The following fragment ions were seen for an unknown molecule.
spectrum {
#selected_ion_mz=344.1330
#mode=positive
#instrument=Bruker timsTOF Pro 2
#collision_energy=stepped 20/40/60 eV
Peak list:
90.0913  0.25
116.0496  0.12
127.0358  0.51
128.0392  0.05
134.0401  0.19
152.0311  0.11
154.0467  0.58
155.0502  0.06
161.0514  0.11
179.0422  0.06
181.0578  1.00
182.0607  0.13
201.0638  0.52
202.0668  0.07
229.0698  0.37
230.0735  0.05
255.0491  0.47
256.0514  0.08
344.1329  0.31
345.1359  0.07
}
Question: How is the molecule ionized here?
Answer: [M+H]+
Question: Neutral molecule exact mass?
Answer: 343.1256
Question: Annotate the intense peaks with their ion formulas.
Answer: 255.0491 C10H6F3N4O+, 229.0698 C9H8F3N4+, 127.0358 C7H5F2+
Question: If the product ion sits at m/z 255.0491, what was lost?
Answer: C4H11NO
Question: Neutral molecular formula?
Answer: C14H16F3N5O2
Question: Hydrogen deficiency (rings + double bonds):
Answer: 8
Question: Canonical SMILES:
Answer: CCC(CO)NC(=O)Nc1cn(-c2ccccc2C(F)(F)F)nn1
